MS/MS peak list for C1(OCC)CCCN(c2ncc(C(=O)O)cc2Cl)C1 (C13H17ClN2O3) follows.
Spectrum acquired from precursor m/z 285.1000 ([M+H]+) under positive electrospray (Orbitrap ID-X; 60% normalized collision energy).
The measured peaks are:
211.027 100; 185.011 89; 173.995 43; 175.050 40; 183.032 27; 67.054 19; 197.011 17; 165.022 16; 167.001 14; 167.037 13; 55.054 12; 239.058 11
